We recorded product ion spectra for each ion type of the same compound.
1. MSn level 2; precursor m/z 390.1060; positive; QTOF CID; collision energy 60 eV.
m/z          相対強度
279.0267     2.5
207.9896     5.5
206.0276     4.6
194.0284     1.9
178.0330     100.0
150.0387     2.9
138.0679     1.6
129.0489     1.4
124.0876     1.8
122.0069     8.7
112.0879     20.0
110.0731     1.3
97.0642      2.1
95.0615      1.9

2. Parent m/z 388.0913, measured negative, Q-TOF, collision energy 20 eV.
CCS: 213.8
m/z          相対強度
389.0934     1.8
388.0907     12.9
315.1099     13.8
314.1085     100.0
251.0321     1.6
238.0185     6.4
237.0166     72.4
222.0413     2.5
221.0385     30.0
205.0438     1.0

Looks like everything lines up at 389.0987 from 390.1060 as [M+H]+; 389.0986 from 388.0913 as [M-H]- neutral.
Predicted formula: C17H19N5O2S2. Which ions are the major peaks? from the [M-H]- precursor, 237.0166 C10H9N2OS2-. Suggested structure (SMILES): Cc1cc(NC(=O)CSc2nc3sc4c(c3c(=O)n2C)CCC4)n(C)n1.
